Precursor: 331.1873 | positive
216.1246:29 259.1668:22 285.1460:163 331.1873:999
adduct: [M+H]+
candidate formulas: C16H22N6O2 (-1.2 ppm), C21H24F2O (+1.5 ppm), C15H26N2O6 (+2.8 ppm), C24H23F (+5.0 ppm); 17 CHNOPSFCl formulas within 5 ppm
formula: C16H22N6O2
rdbe: 9
smiles: CCOC(=O)N1CCN(c2nccnc2-n2nc(C)cc2C)CC1
instrument: Orbitrap ID-X
collision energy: NCE 20
